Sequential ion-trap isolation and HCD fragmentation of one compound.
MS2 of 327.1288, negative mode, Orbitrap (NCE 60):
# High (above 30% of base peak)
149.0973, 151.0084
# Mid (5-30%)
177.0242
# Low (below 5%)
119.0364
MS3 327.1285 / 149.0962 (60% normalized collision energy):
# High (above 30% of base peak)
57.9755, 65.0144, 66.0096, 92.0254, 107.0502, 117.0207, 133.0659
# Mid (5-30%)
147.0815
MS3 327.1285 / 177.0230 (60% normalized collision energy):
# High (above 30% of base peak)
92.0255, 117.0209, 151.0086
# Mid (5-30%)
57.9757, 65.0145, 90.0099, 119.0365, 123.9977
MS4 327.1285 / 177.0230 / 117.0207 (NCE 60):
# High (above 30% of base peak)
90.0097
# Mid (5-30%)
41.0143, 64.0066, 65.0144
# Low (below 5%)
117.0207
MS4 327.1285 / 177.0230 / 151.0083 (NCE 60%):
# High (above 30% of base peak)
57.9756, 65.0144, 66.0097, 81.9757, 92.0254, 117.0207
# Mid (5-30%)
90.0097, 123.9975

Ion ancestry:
C17H19N4OS-, minus C7H6N4S gives C10H13O-
C17H19N4OS-, minus C10H14O gives C7H5N4S-, minus C2H4S gives C5HN4-
C17H19N4OS-, minus C10H14O gives C7H5N4S-, minus C2H2 gives C5H3N4S-
- What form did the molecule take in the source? [M-H]-
- Which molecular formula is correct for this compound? C17H20N4OS
- Connectivity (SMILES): Cc1ccc(C(C)C)c(OCCSc2ncnc3nc[nH]c23)c1
